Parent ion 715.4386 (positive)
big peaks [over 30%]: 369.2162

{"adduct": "[2M+Na]+", "formula": "C20H30N2O3", "instrument": "Bruker timsTOF Pro 2", "collision_energy": "stepped 20/40/60 eV", "ccs": "268.1"}
